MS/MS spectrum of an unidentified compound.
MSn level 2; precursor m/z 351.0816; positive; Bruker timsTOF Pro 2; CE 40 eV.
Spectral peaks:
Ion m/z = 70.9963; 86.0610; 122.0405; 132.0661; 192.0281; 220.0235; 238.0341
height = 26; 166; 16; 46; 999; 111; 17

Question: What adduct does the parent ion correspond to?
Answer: [M+H]+
Question: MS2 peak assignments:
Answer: 220.0235 C11H7FNOS+, 192.0281 C10H7FNS+, 132.0661 C5H10NO3+, 86.0610 C4H8NO+
Question: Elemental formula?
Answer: C16H15FN2O4S
Question: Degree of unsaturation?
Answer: 10
Question: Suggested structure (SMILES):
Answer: O=C(O)C1COCCN1C(=O)Cc1csc(-c2cccc(F)c2)n1
